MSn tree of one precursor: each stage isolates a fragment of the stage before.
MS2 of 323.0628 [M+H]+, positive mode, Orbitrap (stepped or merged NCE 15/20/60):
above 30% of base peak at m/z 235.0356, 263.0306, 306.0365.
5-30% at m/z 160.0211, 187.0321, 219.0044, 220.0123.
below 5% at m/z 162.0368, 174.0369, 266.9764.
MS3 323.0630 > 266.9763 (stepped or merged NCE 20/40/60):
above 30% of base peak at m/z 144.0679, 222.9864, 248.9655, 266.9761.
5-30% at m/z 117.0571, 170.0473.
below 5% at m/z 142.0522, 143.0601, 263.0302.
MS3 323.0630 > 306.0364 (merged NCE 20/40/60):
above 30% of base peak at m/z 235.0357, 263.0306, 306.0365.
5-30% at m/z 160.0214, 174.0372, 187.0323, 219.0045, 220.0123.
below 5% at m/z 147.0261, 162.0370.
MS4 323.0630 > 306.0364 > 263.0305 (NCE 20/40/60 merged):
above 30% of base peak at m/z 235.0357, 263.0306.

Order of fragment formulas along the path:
C13H15N4O2S2+ -(H3N)-> C13H12N3O2S2+ -(CHNO)-> C12H11N2OS2+
What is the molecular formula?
C13H14N4O2S2
Structural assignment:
NC(=O)NC(=O)CSc1ncnc2sc3c(c12)CCCC3
